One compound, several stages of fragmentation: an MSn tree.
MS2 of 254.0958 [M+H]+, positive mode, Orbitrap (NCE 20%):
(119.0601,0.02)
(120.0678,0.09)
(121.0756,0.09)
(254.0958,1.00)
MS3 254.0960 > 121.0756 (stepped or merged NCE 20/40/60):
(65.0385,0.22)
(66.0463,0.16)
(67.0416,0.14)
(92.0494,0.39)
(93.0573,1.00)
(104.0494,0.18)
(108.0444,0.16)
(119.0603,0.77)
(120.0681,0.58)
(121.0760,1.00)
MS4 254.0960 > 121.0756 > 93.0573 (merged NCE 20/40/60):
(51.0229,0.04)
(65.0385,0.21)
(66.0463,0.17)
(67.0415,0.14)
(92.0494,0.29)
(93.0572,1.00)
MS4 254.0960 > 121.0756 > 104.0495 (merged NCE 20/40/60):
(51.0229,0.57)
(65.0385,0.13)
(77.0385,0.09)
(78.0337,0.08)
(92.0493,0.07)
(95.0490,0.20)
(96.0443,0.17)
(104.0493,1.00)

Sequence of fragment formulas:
C11H16N3O2S+ -(C4H7NO2S)-> C7H9N2+ -(CH2N)-> C6H7N+
C11H16N3O2S+ -(C4H7NO2S)-> C7H9N2+ -(H3N)-> C7H6N+
- Identify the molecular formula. C11H15N3O2S
- Please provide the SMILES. O=S(=O)(N1CCCC1)N1CCc2cccnc21
- What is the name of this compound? 1-{1H,2H,3H-pyrrolo[2,3-b]pyridine-1-sulfonyl}pyrrolidine
